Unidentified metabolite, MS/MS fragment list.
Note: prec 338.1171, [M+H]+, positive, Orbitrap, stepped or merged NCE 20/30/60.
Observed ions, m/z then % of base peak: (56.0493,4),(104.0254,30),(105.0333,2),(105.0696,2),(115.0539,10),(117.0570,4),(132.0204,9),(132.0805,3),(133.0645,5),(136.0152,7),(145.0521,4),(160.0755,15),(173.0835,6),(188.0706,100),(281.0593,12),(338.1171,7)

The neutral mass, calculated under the [M+H]+ assumption, is 338.1171 - 1.0073 = 337.1098 Da.
Mass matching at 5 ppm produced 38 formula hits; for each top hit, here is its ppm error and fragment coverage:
C13H13F2N7O2 -0.2 ppm, 97%
C15H19N3O4S +0.6 ppm, 100%
C23H15NO2 -1.4 ppm, 97%
Most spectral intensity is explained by C15H19N3O4S; it sits at +0.6 ppm with RDBE 8.
Assign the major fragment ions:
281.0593 C12H13N2O4S+, loss of C3H7N
188.0706 C11H10NO2+, loss of C4H10N2O2S
173.0835 C11H11NO+, loss of C4H9N2O3S
160.0755 C10H10NO+, loss of C5H10N2O3S
145.0521 C9H7NO+, loss of C6H13N2O3S
132.0805 C9H10N+, loss of C6H10N2O4S
117.0570 C8H7N+, loss of C7H13N2O4S
56.0493 C3H6N+, loss of C12H14N2O4S
The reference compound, NS(=O)(=O)C1CCN(C(=O)c2ccc(C(=O)NC3CC3)cc2)C1, has the formula C15H19N3O4S.
